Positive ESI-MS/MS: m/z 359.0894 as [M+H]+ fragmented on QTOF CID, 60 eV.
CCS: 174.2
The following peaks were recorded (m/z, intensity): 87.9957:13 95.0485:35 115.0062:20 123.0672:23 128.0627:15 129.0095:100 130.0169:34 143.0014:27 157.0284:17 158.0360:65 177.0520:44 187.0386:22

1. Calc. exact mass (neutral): 358.0808
2. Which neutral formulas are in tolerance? C11H16ClN8O2P (-0.3 ppm), C16H19ClO7 (+0.5 ppm), C12H20F2N2O4S2 (-3.2 ppm), C15H14ClF3N4O (+3.6 ppm), C11H15FN8OS2 (+7.5 ppm); 132 CHNOPSFCl formulas within 10 ppm
3. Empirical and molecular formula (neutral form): C15H14ClF3N4O
4. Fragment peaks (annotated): 187.0386 C6H8ClN4O+; 130.0169 C4H5ClN3+; 115.0062 C4H4ClN2+
5. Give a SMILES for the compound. C1C(O)CN(c2ncnc(N)c2Cl)C1c1ccccc1C(F)(F)F
